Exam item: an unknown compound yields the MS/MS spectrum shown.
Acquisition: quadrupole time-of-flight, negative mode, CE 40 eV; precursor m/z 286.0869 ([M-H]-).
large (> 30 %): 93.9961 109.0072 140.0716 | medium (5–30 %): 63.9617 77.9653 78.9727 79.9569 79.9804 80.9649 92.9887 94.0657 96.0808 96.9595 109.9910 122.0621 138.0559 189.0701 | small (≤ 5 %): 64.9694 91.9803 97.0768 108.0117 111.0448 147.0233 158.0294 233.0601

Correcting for [M-H]-, the parent compound comes out at 286.0869 + 1.0073 = 287.0942 Da.
40 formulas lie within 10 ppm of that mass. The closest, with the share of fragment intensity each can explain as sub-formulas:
C11H17N3O4S +0.7 ppm, 100%
C8H18FN3O5S -3.3 ppm, 99%
C9H16F3N3O2S +9.2 ppm, 90%
In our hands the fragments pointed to C11H17N3O4S: +0.7 ppm, RDBE 5.
Which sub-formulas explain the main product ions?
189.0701 C7H13N2O2S-, loss of C4H3NO2
140.0716 C7H10NO2-, loss of C4H6N2O2S
122.0621 C7H8NO-, loss of C4H8N2O3S
109.0072 CH5N2O2S-, loss of C10H11NO2
93.9961 CH4NO2S-, loss of C10H12N2O2
92.9887 CH3NO2S-, loss of C10H13N2O2
79.9569 O3S-, loss of C11H16N3O
78.9727 HNO2S-, loss of C11H15N2O2
77.9653 NO2S-, loss of C11H16N2O2
Product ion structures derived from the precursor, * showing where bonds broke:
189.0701 *N(C)S(=O)(=O)N1CC2CC1(*)C2C
140.0716 *N1CC2CC1(C(=O)O)C2C
122.0621 *C(=O)C12CC(CN1*)C2C
93.9961 *N(C)S(*)(=O)=O
What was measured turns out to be CC1C2CN(S(=O)(=O)N(C)CCC#N)C1(C(=O)O)C2, i.e. C11H17N3O4S.
The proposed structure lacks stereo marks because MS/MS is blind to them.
